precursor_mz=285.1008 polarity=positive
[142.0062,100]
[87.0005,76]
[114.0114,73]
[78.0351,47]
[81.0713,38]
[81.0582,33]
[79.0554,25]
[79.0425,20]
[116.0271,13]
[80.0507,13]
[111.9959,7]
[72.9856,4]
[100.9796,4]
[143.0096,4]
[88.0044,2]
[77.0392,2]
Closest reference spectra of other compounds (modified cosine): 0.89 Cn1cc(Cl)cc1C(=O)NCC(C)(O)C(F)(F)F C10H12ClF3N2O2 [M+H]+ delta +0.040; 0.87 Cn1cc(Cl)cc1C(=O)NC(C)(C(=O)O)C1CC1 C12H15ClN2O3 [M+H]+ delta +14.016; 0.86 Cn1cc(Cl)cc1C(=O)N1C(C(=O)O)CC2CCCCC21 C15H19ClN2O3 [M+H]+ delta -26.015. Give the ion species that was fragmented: [M+H]+. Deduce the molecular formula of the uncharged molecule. C13H17ClN2O3. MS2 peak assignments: 142.0062 C6H5ClNO+; 116.0271 C5H7ClN+; 114.0114 C5H5ClN+; 81.0713 C6H9+; 81.0582 C5H7N+; 79.0554 C6H7+; 79.0425 C5H5N+; 78.0351 C5H4N+. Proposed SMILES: Cn1cc(Cl)cc1C(=O)NC1CCC(C(=O)O)CC1. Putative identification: 4-(4-chloro-1-methyl-1H-pyrrole-2-amido)cyclohexane-1-carboxylic acid. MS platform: Bruker timsTOF Pro 2. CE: 60 eV.
